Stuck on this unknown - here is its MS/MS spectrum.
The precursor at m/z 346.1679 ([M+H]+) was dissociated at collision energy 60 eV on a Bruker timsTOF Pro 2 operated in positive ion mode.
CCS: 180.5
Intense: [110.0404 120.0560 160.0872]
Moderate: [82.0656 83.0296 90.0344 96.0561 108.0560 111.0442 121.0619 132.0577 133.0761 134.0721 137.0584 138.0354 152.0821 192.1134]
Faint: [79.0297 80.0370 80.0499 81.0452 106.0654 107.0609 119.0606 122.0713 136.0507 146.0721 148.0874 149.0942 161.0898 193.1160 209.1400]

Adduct [M+H]+ -> M = 346.1679 - 1.0073 = 345.1606 Da
Note: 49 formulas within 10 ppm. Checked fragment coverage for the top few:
C17H20FN5O2 +1.5 ppm, 99%
C14H21F2N5O3 -1.8 ppm, 100%
C15H25FN3O3P -3.3 ppm, 100%
C14H24FN5O2S -8.3 ppm, 100%
Fragment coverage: C17H20FN5O2 equals C14H21F2N5O3. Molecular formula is C17H20FN5O2 (+1.5 ppm, RDBE 10).
Assigned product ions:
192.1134 C10H14N3O+, loss of C7H7FN2O
160.0872 C9H10N3+, loss of C8H11FN2O2
138.0354 C7H5FNO+, loss of C10H16N4O
120.0560 C6H6N3+, loss of C11H15FN2O2
110.0404 C6H5FN+, loss of C11H16N4O2
Identified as 2-(3-fluoropyridin-2-yl)-N-{[(2R,4R)-4-methoxy-1-(pyrimidin-4-yl)pyrrolidin-2-yl]methyl}acetamide (C17H20FN5O2); SMILES: c1ccnc(CC(=O)NCC2CC(OC)CN2c2ccncn2)c1F
